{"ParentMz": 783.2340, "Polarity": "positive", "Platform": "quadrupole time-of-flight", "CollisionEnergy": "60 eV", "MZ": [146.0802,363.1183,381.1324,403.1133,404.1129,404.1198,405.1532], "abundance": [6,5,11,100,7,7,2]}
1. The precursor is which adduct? [2M+Na]+
2. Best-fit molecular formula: C18H24N2O3S2
3. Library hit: {1-[3-(4-methyl-1,3-thiazol-2-yl)benzenesulfonyl]-3-propylpyrrolidin-3-yl}methanol
4. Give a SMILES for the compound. CCCC1(CO)CCN(S(=O)(=O)c2cccc(-c3nc(C)cs3)c2)C1
